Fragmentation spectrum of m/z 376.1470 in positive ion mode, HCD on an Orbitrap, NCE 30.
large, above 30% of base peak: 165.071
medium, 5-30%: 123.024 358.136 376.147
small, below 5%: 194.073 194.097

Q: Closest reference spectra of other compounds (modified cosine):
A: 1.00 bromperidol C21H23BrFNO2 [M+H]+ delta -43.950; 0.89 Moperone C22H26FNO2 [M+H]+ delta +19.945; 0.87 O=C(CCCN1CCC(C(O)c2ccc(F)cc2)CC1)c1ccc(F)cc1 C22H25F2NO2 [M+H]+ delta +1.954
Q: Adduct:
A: [M+H]+
Q: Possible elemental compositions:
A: C21H23ClFNO2 (-1.1 ppm), C15H31Cl2NO3S (-1.2 ppm), C16H23ClF5NO (+2.4 ppm), C16H26ClF4NS (-3.6 ppm), C11H18FN9O5 (-4.7 ppm); 49 CHNOPSFCl formulas within 5 ppm
Q: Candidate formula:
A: C21H23ClFNO2
Q: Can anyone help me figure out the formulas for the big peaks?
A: 358.136 C21H22ClFNO+, 165.071 C10H10FO+, 123.024 C7H4FO+
Q: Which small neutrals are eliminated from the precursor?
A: H2O (water) to 358.136
Q: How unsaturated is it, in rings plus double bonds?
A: 10
Q: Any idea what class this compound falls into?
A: Carbonyl compounds
Q: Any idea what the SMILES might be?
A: O=C(CCCN1CCC(O)(c2ccc(Cl)cc2)CC1)c1ccc(F)cc1
Q: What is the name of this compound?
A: haloperidol
